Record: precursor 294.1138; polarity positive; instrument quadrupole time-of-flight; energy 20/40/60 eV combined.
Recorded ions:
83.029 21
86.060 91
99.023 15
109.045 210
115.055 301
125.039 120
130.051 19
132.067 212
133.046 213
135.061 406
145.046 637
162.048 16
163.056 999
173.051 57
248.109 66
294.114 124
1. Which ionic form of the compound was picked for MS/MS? [M+H]+
2. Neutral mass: 293.1063
3. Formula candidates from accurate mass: C7H18ClF2N5O3 (-0.3 ppm), C15H16FNO4 (+0.6 ppm), C10H17ClFN5O2 (+3.6 ppm), C9H17FN5O3P (+4.2 ppm); 30 CHNOPSFCl formulas within 10 ppm
4. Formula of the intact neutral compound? C15H16FNO4
5. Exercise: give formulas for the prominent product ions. 248.109 C14H15FNO2+, 163.056 C10H8FO+, 145.046 C10H6F+, 135.061 C9H8F+, 133.046 C9H6F+, 132.067 C5H10NO3+, 109.045 C7H6F+, 86.060 C4H8NO+
6. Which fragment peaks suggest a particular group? 109.045 = fluorobenzyl
7. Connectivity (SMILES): O=C(O)C1CN(C(=O)C2CC2c2cccc(F)c2)CCO1
8. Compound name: 4-[2-(3-fluorophenyl)cyclopropanecarbonyl]morpholine-2-carboxylic acid
